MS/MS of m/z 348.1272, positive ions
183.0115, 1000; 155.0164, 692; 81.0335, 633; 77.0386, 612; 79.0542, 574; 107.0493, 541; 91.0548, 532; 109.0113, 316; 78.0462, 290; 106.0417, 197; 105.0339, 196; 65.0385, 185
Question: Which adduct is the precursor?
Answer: [M+H]+
Question: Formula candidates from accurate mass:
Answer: C18H21NO4S (+2.3 ppm), C11H16ClF2N9 (+4.0 ppm), C10H25N3O6S2 (+4.2 ppm), C10H17F4N5O4 (-5.0 ppm), C14H23FN3O2PS (-9.6 ppm); 71 CHNOPSFCl formulas within 10 ppm
Question: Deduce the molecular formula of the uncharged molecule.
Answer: C18H21NO4S
Question: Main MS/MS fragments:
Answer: 183.0115 C8H7O3S+, 155.0164 C7H7O2S+, 81.0335 C5H5O+
Question: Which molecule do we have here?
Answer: 2-(furan-2-yl)-1-(3-methanesulfonylbenzoyl)-4-methylpiperidine
Question: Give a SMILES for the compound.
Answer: CC1CCN(C(=O)c2cccc(S(C)(=O)=O)c2)C(c2ccco2)C1
Question: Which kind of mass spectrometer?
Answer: Bruker timsTOF Pro 2
Question: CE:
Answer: 60 eV
Question: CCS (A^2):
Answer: 183.0
